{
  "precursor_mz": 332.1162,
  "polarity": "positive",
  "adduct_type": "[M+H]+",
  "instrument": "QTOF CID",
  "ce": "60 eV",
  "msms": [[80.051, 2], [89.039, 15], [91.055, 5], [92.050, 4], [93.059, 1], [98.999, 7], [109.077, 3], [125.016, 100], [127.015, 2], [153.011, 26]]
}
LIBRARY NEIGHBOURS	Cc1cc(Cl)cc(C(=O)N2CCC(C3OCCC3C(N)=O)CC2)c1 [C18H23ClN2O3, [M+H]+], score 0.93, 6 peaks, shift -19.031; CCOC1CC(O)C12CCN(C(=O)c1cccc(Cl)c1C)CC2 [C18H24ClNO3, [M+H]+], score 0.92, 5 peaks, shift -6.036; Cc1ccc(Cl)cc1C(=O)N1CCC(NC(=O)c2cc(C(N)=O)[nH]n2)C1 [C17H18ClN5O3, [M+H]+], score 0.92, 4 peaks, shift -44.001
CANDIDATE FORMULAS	C17H18ClN3O2 (+0.5 ppm), C12H15F2N5O4 (-0.9 ppm), C15H17N5O2S (-4.1 ppm), C12H18FN5O3S (-7.6 ppm); 58 CHNOPSFCl formulas within 10 ppm
FORMULA	C17H18ClN3O2
DIAGNOSTIC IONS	125.016 = chlorobenzyl
SMILES	Cc1c(Cl)cccc1C(=O)NCCC(=O)NCc1cccnc1
